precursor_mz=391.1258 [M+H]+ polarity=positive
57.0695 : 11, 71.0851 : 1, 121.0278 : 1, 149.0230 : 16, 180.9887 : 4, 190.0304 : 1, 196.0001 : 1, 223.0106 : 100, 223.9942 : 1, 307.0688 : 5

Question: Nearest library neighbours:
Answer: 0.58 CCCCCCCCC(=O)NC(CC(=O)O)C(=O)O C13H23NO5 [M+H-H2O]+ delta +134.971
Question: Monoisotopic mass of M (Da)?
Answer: 390.1184
Question: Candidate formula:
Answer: C18H22N4O2S2
Question: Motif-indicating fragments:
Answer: 57.0695 = butyl cation
Question: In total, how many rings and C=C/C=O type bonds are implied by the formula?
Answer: 10
Question: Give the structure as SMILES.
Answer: CC(C)CC(=O)Nc1nc2cc3sc(NC(=O)CC(C)C)nc3cc2s1
Question: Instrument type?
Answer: Orbitrap ID-X
Question: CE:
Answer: NCE 60
